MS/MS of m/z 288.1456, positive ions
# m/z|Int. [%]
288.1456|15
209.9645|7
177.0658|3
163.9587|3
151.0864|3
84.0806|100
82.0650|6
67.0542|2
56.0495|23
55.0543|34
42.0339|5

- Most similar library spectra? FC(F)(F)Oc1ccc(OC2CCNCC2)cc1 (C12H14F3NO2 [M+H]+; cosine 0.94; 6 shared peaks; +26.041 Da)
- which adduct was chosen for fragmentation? [M+H]+
- Give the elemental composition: C14H17N5O2
- Which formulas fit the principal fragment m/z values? 84.0806 C5H10N+, 82.0650 C5H8N+, 56.0495 C3H6N+, 55.0543 C4H7+, 42.0339 C2H4N+
- Do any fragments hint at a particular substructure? 84.0806 = tetrahydropyridinium (piperidine type)
- Which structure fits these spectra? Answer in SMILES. O=C(Nc1ccccc1O)c1cn(C2CCNCC2)nn1
- Which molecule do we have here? N-(2-hydroxyphenyl)-1-(piperidin-4-yl)-1H-1,2,3-triazole-4-carboxamide
- Instrument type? Orbitrap ID-X
- Energy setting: NCE 15/20/60 merged
